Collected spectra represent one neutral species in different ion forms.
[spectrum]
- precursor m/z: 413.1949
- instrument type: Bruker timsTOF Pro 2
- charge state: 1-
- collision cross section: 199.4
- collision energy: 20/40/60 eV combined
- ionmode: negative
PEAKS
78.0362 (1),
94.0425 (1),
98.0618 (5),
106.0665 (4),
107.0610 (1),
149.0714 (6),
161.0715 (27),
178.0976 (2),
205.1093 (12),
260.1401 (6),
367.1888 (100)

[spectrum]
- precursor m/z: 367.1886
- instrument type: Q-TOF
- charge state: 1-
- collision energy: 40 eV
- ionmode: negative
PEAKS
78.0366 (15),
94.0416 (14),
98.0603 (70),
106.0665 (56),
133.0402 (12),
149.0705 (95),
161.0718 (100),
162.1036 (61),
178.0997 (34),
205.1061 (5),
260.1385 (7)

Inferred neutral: 368.1967 from 413.1949 as [M+HCOO]-, 368.1959 from 367.1886 as [M-H]-
{"formula": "C19H24N6O2", "fragments": "from the [M+HCOO]- precursor, 367.1888 C19H23N6O2-; 260.1401 C14H18N3O2-; 205.1093 C10H13N4O-; 161.0715 C9H9N2O-; 149.0714 C8H9N2O-", "smiles": "O=C(CCNC(=O)C1CCCN(c2ncccn2)C1)NCc1cccnc1"}
